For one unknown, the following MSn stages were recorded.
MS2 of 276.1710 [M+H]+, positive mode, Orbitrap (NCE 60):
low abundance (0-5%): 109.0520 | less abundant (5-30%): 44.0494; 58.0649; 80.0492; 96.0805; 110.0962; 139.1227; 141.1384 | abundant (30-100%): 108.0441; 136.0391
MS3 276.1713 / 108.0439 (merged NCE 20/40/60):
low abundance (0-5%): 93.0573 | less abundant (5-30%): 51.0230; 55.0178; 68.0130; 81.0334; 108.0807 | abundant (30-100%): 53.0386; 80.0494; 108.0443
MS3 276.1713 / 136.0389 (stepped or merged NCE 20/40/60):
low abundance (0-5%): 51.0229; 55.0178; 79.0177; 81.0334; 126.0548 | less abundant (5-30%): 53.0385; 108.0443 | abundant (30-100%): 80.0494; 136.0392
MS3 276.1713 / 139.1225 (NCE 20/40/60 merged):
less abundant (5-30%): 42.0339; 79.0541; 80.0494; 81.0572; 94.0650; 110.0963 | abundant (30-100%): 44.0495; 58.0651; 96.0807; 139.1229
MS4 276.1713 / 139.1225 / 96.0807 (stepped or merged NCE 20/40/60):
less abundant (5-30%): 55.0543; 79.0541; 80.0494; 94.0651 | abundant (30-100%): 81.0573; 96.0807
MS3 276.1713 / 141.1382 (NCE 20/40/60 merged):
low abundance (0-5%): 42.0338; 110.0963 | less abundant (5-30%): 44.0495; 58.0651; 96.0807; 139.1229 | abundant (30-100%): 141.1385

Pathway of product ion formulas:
C15H22N3O2+, minus C9H16N2O gives C6H6NO+
C15H22N3O2+, minus C8H16N2 gives C7H6NO2+
C15H22N3O2+, minus C7H7NO2 gives C8H15N2+, minus C2H5N gives C6H10N+
C15H22N3O2+, minus C7H5NO2 gives C8H17N2+
1. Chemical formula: C15H21N3O2
2. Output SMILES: CN1CC2CN(C(=O)Cc3cncc(O)c3)CC2(C)C1
3. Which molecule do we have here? rac-1-[(3aR,6aS)-3a,5-dimethyl-octahydropyrrolo[3,4-c]pyrrol-2-yl]-2-(5-hydroxypyridin-3-yl)ethan-1-one
